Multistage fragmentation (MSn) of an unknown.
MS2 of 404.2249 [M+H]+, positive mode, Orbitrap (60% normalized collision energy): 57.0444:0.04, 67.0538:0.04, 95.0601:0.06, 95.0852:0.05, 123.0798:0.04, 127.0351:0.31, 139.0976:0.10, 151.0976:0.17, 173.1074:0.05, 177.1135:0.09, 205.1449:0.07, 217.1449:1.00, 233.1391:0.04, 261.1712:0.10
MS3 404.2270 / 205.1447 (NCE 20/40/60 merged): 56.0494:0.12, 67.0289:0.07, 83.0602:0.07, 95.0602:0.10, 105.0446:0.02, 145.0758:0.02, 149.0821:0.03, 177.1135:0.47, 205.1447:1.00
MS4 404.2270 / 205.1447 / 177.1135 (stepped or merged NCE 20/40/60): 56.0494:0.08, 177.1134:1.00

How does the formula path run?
C21H28F2N5O+, minus C10H11F2NO gives C11H17N4+, minus C2H4 gives C9H13N4+
FORMULA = C21H27F2N5O
SMILES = CCNc1cc(N2CCCC(CCC(=O)NCc3cc(F)cc(F)c3)C2)ncn1
